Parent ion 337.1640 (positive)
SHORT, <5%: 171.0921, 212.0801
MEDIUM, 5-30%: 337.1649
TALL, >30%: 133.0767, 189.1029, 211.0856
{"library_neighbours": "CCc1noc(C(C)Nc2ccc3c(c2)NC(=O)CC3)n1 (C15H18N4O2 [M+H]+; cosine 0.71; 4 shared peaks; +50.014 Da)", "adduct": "[M+Na]+", "neutral_mass": "314.1743", "formula": "C17H22N4O2", "fragments": "211.0856 C13H11N2O+, 189.1029 C11H13N2O+, 133.0767 C8H9N2+", "smiles": "CC1CN(Cc2noc(CCCC)n2)c2ccccc2NC1=O", "instrument": "Bruker timsTOF Pro 2", "collision_energy": "20 eV", "ccs": "187.0"}
